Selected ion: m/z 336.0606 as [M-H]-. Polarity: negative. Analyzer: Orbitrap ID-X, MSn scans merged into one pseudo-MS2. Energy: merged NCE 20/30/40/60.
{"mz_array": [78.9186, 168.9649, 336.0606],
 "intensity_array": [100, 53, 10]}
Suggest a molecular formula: C16H20BrNO2. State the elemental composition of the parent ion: C16H19BrNO2-. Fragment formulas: 78.9186 Br-. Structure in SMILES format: O=C(Cc1ccc(Br)cc1)NC1CCC12CCOCC2.
